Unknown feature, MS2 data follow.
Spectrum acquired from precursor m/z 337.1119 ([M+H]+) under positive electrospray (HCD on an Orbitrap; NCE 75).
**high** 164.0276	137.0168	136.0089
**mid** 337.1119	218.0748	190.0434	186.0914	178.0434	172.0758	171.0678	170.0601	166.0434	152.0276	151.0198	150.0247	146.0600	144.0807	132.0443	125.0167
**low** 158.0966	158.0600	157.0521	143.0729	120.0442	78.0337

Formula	C18H16N4OS
Smiles	c1ccc2oc(C3CCCN(c4nc5cnccc5s4)C3)nc2c1
